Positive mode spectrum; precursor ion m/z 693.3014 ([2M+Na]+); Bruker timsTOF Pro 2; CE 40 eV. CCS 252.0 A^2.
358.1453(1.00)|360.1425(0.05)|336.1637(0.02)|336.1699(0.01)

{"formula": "C18H25NO3S"}
